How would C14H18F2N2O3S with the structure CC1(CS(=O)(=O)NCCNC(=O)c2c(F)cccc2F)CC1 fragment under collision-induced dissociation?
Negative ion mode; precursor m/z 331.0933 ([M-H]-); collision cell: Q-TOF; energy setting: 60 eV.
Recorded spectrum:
72.001,2 [C6-] 73.009,17 [C6H-] 93.015,100 [C6H2F-] 113.020,20 [C6H3F2-]
CCS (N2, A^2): 175.2
